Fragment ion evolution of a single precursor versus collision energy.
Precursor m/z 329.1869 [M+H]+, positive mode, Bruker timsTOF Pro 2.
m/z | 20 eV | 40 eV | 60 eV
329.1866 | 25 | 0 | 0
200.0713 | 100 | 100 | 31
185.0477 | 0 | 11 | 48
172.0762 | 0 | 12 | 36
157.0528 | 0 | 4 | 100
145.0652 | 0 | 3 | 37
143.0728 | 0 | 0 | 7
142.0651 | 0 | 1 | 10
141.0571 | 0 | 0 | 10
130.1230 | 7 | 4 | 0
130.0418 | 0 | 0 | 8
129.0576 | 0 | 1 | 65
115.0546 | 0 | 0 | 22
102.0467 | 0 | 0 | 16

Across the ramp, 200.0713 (C12H10NO2+) is the base peak at the low end and 157.0528 (C10H7NO+) at the high end.
FRAGMENTS	200.0713 C12H10NO2+, 185.0477 C11H7NO2+, 172.0762 C11H10NO+, 157.0528 C10H7NO+, 142.0651 C10H8N+, 141.0571 C10H7N+, 129.0576 C9H7N+
FORMULA	C19H24N2O3
SMILES	COc1cccc(-c2c[nH]cc2C(=O)N2CC(C)OC(C)(C)C2)c1
